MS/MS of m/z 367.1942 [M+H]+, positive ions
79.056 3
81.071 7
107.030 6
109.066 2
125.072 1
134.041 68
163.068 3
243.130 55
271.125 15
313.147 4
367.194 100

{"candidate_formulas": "C18H32F2OS2 (+1.8 ppm), C21H23FN4O (+3.6 ppm), C20H31ClN2S (-7.4 ppm); 52 CHNOPSFCl formulas within 10 ppm", "formula": "C21H23FN4O", "fragments": "271.125 C16H16FN2O+; 243.130 C15H16FN2+; 134.041 C8H5FN+", "groups": "tertiary amine; nitrile; benzene ring; pyrrolidine; aryl fluoride", "smiles": "N#Cc1ccc(F)c(CN2CC3CCCC3(c3nc(CC4CC4)no3)C2)c1", "instrument": "Bruker timsTOF Pro 2", "collision_energy": "20/40/60 eV combined", "ccs": "189.3"}
